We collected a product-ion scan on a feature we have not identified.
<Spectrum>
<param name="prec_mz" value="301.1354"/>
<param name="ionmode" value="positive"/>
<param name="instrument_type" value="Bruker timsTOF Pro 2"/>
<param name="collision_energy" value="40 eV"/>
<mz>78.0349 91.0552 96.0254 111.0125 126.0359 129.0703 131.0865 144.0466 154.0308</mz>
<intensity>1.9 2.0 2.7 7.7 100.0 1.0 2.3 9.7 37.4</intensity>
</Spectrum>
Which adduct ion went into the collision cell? [M+H]+
Identify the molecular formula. C17H17FN2O2
Structure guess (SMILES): COc1cnc(C(=O)N2CCC(c3ccccc3)C2)c(F)c1
What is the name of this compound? 3-fluoro-5-methoxy-2-(3-phenylpyrrolidine-1-carbonyl)pyridine
